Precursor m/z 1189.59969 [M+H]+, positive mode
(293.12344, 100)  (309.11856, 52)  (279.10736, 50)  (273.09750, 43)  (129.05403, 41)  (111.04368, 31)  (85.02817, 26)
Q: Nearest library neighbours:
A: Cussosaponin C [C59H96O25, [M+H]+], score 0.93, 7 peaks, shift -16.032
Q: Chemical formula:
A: C58H92O25
Q: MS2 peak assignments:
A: 309.11856 C12H21O9+; 293.12344 C12H21O8+; 279.10736 C11H19O8+; 273.09750 C12H17O7+; 111.04368 C6H7O2+
Q: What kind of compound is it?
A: Lipids and lipid-like molecules > Prenol lipids
Q: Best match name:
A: ciwujianoside B
Q: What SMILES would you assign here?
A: C=C1CCC2(C(=O)OC3OC(COC4OC(CO)C(OC5OC(C)C(O)C(O)C5O)C(O)C4O)C(O)C(O)C3O)CCC3(C)C(=CCC4C5(C)CCC(OC6OCC(O)C(O)C6OC6OC(C)C(O)C(O)C6O)C(C)(C)C5CCC43C)C2C1
Q: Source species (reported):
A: Eleutherococcus senticosus
Q: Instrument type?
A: Orbitrap ID-X
Q: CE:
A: NCE 15
